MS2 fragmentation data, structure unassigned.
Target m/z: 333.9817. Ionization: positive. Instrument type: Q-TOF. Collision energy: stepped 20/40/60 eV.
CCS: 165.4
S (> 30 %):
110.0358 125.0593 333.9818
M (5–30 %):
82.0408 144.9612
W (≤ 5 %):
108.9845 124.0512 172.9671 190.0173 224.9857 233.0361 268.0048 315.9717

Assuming [M+H]+, what neutral mass results? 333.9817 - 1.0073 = 332.9744 Da.
We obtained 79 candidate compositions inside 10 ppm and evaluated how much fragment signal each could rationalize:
C11H9Cl2N3O3S +0.8 ppm, 100%
C9H8ClN5O3S2 -3.9 ppm, 100%
C8H7Cl2F2N3O5 +4.0 ppm, 100%
Both C11H9Cl2N3O3S and C9H8ClN5O3S2 account for the product ions equally. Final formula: C11H9Cl2N3O3S (+0.8 ppm, RDBE 8).
Peak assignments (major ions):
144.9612 C6H3Cl2+, loss of C5H7N3O3S
124.0512 C5H6N3O+, loss of C6H4Cl2O2S
110.0358 C4H4N3O+, loss of C7H6Cl2O2S
82.0408 C3H4N3+, loss of C8H6Cl2O3S
For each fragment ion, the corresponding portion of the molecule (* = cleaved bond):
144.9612 *c1cccc(Cl)c1Cl
124.0512 *Nc1ncc(OC)cn1
110.0358 *Nc1ncc(O*)cn1
All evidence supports C11H9Cl2N3O3S with the connectivity COc1cnc(NS(=O)(=O)c2cccc(Cl)c2Cl)nc1.
